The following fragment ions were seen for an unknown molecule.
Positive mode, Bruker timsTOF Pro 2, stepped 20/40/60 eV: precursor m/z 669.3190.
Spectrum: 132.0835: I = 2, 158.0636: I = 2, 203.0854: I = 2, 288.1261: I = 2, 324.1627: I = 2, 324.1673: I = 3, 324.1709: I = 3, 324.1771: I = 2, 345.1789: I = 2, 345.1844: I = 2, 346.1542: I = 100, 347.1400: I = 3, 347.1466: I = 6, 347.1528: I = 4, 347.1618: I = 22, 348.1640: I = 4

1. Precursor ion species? [2M+Na]+
2. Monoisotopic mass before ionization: 323.1634
3. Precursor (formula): C38H42N6NaO4+
4. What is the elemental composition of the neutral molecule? C19H21N3O2
5. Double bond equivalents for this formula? 11
6. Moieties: amide; methoxy; benzene ring; pyridine; indole
7. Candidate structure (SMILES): COCCN(Cc1ccccn1)C(=O)c1cn(C)c2ccccc12
